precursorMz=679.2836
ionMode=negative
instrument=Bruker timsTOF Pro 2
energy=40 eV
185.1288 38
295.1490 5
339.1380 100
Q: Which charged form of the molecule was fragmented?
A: [2M-H]-
Q: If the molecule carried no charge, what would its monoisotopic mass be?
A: 340.1457
Q: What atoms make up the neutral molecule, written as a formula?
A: C16H24N2O4S
Q: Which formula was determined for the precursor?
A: C32H47N4O8S2-
Q: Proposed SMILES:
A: CCCC(C(=O)O)N1CCN(S(=O)(=O)Cc2ccccc2)CC1
